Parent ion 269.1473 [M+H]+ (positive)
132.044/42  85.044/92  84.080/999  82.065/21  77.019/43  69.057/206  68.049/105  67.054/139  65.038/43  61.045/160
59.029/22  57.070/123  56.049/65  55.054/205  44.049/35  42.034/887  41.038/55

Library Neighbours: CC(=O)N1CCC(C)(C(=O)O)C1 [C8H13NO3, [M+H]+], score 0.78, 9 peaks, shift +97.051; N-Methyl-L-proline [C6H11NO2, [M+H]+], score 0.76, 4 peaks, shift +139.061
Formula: C11H19F3N2O2
Smiles: CCC1(O)CN(C(=O)NC(C(C)C)C(F)(F)F)C1
Instrument: Orbitrap ID-X
Collision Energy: NCE 60
